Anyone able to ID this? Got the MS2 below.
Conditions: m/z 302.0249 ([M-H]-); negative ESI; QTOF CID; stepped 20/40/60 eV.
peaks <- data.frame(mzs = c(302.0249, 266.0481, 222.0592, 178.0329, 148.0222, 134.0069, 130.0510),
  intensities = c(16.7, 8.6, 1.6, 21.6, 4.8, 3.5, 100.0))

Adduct [M-H]- -> M = 302.0249 + 1.0073 = 303.0322 Da
10 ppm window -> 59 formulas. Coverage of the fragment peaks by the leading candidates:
C9H12ClF2NO6 +0.2 ppm, 100%
C12H14ClNO4S -3.4 ppm, 100%
C10H8ClF2N5O2 -4.2 ppm, 100%
C8H16Cl2N3O3P +5.1 ppm, 99%
C8H10ClN7O2S +5.5 ppm, 99%
Coverage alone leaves C12H14ClNO4S and C9H12ClF2NO6 tied. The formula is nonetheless C12H14ClNO4S (-3.4 ppm, RDBE 6).
Product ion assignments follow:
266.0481 C12H12NO4S-, loss of hydrogen chloride (ClH)
178.0329 C9H8NOS-, loss of C3H5ClO3
148.0222 C8H6NS-, loss of C4H7ClO4
134.0069 C7H4NS-, loss of C5H9ClO4
130.0510 C5H8NO3-, loss of C7H5ClOS
Substructures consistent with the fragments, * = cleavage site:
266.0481 *c1ccc(C(C)C(=O)N2CCOC(C(=O)O)C2)s1
130.0510 *N1CCOC(C(=O)O)C1
Everything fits 4-[2-(5-chlorothiophen-2-yl)propanoyl]morpholine-2-carboxylic acid, C12H14ClNO4S, SMILES C1C(C(=O)O)OCCN1C(=O)C(C)c1ccc(Cl)s1.
